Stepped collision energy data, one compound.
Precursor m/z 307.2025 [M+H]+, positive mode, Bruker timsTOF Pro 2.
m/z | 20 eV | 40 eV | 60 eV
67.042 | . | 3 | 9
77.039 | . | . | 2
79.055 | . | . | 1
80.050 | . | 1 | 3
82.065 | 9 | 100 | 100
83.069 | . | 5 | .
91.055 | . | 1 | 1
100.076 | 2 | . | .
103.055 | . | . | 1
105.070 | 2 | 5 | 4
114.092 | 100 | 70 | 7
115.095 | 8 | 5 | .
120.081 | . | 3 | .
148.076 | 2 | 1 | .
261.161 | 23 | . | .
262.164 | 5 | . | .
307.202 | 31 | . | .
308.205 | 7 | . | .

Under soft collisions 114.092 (C6H12NO+) leads; under hard collisions 82.065 (C5H8N+) leads.
{"fragments": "261.161 C15H21N2O2+; 114.092 C6H12NO+; 82.065 C5H8N+", "formula": "C17H26N2O3", "smiles": "CCOCc1ccccc1CNC(=O)C1CC(OC)CN1C"}
